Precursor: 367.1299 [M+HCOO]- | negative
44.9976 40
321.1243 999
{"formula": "C19H18N2O3", "precursor_ion": "C20H19N2O5-", "fragments": "321.1243 C19H17N2O3-, 44.9976 CHO2-", "neutral_losses": "CH2O2 (formic acid from the adduct) to 321.1243", "name": "METHYL 3-[3-(1H-INDOL-4-YL)PROPANAMIDO]BENZOATE", "smiles": "COC(=O)c1cccc(NC(=O)CCc2cccc3[nH]ccc23)c1", "instrument": "Orbitrap ID-X", "collision_energy": "15% (normalized)"}
